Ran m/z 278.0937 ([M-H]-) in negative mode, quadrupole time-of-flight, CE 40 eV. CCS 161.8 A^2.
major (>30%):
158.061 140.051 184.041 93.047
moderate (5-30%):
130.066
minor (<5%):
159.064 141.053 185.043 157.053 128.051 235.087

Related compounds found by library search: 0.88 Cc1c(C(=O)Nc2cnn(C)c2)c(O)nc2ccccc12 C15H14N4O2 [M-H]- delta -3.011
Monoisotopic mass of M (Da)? 279.1008
Molecular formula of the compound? C16H13N3O2
Which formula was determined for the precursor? C16H12N3O2-
Peak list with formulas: 184.041 C11H6NO2-; 158.061 C10H8NO-; 140.051 C10H6N-; 130.066 C9H8N-; 93.047 C5H5N2-
SMILES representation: Cc1c(C(=O)Nc2ccncc2)c(O)nc2ccccc12
